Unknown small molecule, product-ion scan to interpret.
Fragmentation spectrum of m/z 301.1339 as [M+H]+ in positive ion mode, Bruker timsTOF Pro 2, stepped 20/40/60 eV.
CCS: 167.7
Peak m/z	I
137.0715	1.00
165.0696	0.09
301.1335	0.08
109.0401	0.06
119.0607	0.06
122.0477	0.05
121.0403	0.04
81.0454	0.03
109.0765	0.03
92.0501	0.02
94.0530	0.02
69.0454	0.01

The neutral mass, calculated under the [M+H]+ assumption, is 301.1339 - 1.0073 = 300.1266 Da.
formula_candidates=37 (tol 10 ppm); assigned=C12H20N4O3S; error=+3.4 ppm; rdbe=5
Interpretation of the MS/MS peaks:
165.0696 C5H13N2O2S+, loss of C7H8N2O
137.0715 C7H9N2O+, loss of C5H12N2O2S
122.0477 C6H6N2O+, loss of C6H15N2O2S
121.0403 C6H5N2O+, loss of C6H16N2O2S
119.0607 C7H7N2+, loss of C5H14N2O3S
109.0765 C6H9N2+, loss of C6H12N2O3S
Observed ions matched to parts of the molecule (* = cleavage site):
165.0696 *N1CCC(S(=O)(=O)NC)C1
137.0715 *C(=O)c1cn[nH]c1C(C)C
109.0765 *c1cn[nH]c1C(C)C
So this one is N-methyl-1-[5-(propan-2-yl)-1H-pyrazole-4-carbonyl]pyrrolidine-3-sulfonamide, C12H20N4O3S, with SMILES CNS(=O)(=O)C1CCN(C(=O)c2cn[nH]c2C(C)C)C1.
